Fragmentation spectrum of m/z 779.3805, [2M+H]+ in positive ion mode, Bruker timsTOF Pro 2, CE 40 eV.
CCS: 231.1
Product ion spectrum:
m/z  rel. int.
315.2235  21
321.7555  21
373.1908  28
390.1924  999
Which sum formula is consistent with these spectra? C22H23N5O2. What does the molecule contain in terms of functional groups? amide, lactam, benzene ring. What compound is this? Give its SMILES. Cc1nc(C(=O)Nc2ccc3c(c2)CCC(=O)N3)nn1-c1ccccc1C(C)C.
